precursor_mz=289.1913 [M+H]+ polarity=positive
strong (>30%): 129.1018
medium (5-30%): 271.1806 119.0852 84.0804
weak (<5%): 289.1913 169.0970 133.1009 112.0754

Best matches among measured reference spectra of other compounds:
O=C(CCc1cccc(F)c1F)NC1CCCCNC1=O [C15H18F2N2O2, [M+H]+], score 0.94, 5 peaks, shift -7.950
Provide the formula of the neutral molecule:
C17H24N2O2
Canonical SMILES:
Cc1ccc(CCC(=O)NC2CCCCNC2=O)c(C)c1
MS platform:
Orbitrap ID-X
Energy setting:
NCE 20%
